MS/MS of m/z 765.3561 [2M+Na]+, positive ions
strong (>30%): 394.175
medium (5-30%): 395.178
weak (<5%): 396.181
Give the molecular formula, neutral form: C20H25N3O4. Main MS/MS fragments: 394.175 C20H25N3NaO4+. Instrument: Bruker timsTOF Pro 2. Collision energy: 40 eV. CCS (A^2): 280.9.
